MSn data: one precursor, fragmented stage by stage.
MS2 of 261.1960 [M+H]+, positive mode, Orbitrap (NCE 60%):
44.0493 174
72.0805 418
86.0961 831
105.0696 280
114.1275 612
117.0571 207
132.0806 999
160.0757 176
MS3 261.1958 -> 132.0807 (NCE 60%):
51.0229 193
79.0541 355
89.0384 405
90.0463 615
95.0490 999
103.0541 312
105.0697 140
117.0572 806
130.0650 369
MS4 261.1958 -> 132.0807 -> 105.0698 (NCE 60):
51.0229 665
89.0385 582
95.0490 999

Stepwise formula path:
C16H25N2O+ -(C7H15NO)-> C9H10N+ -(CHN)-> C8H9+
Question: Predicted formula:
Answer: C16H24N2O
Question: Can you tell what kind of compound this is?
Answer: Organoheterocyclic compounds > Indoles and derivatives > Indolines
Question: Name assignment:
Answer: ropinirole
Question: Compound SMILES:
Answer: CCCN(CCC)CCc1cccc2c1CC(=O)N2
